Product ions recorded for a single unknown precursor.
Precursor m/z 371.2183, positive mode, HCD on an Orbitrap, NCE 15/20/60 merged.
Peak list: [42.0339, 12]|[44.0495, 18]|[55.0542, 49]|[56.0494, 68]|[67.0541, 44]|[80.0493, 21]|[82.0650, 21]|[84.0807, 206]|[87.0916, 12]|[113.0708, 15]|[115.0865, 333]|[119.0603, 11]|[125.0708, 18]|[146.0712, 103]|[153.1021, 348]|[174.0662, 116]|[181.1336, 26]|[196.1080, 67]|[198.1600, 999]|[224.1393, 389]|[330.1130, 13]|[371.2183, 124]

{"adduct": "[M+H]+", "formula": "C19H26N6O2", "smiles": "CCN1CCN(C2CCN(C(=O)Nc3ccc(C)c4cn[nH]c34)CC2)C1=O"}
